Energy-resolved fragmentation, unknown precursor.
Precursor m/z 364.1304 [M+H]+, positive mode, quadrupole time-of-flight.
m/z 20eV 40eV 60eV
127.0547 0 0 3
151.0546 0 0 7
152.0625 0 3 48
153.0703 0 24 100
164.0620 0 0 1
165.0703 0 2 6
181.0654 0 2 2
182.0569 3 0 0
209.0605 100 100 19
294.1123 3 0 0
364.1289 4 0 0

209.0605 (C14H9O2+) dominates at low energy and 153.0703 (C12H9+) at high energy.
Can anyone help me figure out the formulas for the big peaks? 209.0605 C14H9O2+, 153.0703 C12H9+, 152.0625 C12H8+
What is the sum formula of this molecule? C20H17N3O4
SMILES: Cc1c(C(=O)N2CCOCC2c2ncon2)oc2c1ccc1ccccc12
Annotated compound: 4-{3-methylnaphtho[1,2-b]furan-2-carbonyl}-3-(1,2,4-oxadiazol-3-yl)morpholine
